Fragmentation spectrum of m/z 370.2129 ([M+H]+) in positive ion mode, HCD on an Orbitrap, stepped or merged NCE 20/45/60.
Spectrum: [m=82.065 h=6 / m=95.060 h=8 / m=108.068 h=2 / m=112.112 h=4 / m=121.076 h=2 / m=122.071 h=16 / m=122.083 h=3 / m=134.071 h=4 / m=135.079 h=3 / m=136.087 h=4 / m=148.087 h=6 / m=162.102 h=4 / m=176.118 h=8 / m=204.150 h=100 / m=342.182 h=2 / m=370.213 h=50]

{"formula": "C21H27N3O3", "smiles": "CCOC(=O)c1ccc(OCCC2CCN(c3ccc(C)nn3)CC2)cc1", "name": "Pirodavir"}
